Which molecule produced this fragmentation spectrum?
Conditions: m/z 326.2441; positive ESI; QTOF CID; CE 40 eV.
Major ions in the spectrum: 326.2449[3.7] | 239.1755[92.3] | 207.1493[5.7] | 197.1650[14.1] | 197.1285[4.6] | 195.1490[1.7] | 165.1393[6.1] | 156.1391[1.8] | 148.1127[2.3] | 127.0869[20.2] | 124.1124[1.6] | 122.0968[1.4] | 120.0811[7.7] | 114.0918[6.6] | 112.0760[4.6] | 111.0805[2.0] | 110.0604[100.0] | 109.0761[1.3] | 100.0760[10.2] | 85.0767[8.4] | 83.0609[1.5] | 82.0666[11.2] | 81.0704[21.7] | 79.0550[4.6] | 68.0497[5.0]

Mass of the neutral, [M+H]+ basis: 326.2441 - 1.0073 = 325.2368 Da
Of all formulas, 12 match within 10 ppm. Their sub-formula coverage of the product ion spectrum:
C17H31N3O3 +0.9 ppm, 95%
C12H32ClN7O +3.5 ppm, 29%
C11H32N7O2P +4.0 ppm, 40%
C10H28FN9O2 +5.6 ppm, 38%
C13H27N9O +9.1 ppm, 94%
The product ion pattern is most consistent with C17H31N3O3 (mass error +0.9 ppm, RDBE 4).
Fragment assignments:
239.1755 C13H23N2O2+, loss of morpholine (C4H9NO)
197.1650 C11H21N2O+, loss of C6H11NO2
127.0869 C6H11N2O+, loss of C11H21NO2
110.0604 C6H8NO+, loss of C11H24N2O2
81.0704 C6H9+, loss of C11H23N3O3
Proposed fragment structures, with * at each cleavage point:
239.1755 *CCN1CC(NC2CCC(OC)CC2)CC1=O
110.0604 *CCN1CC(*)CC1=O
81.0704 *C1CCC(*)CC1
This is 4-[(4-methoxycyclohexyl)amino]-1-[2-(morpholin-4-yl)ethyl]pyrrolidin-2-one (C17H31N3O3): COC1CCC(NC2CC(=O)N(CCN3CCOCC3)C2)CC1
Be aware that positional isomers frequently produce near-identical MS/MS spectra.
